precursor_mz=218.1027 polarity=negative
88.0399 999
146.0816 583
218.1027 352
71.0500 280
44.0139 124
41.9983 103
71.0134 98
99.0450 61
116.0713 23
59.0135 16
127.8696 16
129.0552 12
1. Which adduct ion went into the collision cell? [M-H]-
2. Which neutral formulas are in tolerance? C10H18FNOS (+3.0 ppm), C9H17NO5 (-3.2 ppm), C5H13F4N5 (-3.3 ppm)
3. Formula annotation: C9H17NO5
4. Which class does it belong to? Organooxygen compounds / Alcohols and polyols
5. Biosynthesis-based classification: Amino acids and Peptides > Small peptides
6. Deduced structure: CC(C)(CO)C(O)C(=O)NCCC(=O)O
7. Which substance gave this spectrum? pantothenic acid
8. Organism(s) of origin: Caenorhabditis elegans
9. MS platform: Orbitrap ID-X
10. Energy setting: NCE 20/30/60 merged
